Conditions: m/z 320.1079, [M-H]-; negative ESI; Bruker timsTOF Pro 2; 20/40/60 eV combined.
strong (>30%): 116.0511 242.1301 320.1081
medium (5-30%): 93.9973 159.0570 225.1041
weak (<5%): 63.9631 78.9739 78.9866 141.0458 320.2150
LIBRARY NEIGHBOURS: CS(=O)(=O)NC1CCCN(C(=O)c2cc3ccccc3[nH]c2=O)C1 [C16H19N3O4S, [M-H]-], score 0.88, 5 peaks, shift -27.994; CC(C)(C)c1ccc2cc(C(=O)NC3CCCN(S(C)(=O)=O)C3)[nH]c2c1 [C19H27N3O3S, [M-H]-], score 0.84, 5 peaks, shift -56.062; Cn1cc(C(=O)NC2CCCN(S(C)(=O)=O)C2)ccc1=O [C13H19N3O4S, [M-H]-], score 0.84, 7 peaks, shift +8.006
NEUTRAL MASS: 321.1147
CANDIDATE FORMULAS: C15H19N3O3S (+1.4 ppm), C15H17ClFN5 (-1.5 ppm), C13H24NO4PS (-3.7 ppm), C17H20ClNO3 (+6.2 ppm), C7H18ClF2N7O3 (+7.5 ppm); 51 CHNOPSFCl formulas within 10 ppm
FORMULA: C15H19N3O3S
FRAGMENTS: 242.1301 C14H16N3O-; 116.0511 C8H6N-; 93.9973 CH4NO2S-
RDBE: 8
GROUPS: amide; sulfonamide; benzene ring; indole; piperidine
SMILES: CS(=O)(=O)N1CCCC(NC(=O)c2cc3ccccc3[nH]2)C1
